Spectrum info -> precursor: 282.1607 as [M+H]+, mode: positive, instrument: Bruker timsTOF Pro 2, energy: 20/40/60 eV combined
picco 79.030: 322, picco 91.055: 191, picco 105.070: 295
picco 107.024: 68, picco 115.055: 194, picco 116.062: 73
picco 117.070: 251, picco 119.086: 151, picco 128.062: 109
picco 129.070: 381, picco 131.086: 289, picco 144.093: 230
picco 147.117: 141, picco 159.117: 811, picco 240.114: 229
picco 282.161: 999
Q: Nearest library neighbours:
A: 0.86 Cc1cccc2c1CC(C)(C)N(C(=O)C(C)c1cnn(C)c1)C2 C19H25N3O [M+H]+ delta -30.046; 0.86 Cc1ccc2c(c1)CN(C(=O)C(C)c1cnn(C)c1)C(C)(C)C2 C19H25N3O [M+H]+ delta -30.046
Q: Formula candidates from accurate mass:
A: C17H19N3O (+2.2 ppm), C12H19F4N3 (+6.8 ppm), C11H24ClN3O3 (+10.0 ppm); 15 CHNOPSFCl formulas within 10 ppm
Q: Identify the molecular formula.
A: C17H19N3O
Q: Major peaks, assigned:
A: 240.114 C14H14N3O+, 159.117 C12H15+, 144.093 C11H12+, 131.086 C10H11+, 129.070 C10H9+, 117.070 C9H9+, 105.070 C8H9+, 79.030 C4H3N2+
Q: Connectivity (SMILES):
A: CC(C)c1cccc2c1CCN(C(=O)c1cnccn1)C2
